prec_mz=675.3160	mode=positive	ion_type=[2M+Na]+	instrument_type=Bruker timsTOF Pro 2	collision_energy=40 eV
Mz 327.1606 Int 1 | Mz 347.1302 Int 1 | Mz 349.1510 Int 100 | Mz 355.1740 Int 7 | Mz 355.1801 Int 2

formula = C19H22N2O3
precursor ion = C38H44N4NaO6+
rdbe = 10
